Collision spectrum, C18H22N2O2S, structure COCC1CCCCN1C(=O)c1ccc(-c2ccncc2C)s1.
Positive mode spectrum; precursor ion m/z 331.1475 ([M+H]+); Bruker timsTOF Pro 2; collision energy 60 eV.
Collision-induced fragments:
117.0580 54
118.0659 999
130.0662 442
174.0382 327
175.0457 341
176.0536 610
189.0610 64
202.0691 49
CCS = 185.9
